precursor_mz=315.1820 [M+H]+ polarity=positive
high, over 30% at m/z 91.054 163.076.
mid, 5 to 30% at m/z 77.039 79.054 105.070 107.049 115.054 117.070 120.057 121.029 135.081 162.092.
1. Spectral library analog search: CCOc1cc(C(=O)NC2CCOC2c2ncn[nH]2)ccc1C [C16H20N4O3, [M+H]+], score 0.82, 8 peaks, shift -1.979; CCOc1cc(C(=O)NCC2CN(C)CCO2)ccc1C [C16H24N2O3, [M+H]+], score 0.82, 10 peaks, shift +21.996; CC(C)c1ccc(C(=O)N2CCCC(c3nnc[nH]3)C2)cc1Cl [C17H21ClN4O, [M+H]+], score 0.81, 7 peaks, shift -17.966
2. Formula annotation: C17H22N4O2
3. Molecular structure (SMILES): CC(C)c1ccc(O)c(C(=O)NCCn2cnnc2C2CC2)c1
4. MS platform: Bruker timsTOF Pro 2
5. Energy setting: 60 eV
6. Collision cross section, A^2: 179.1
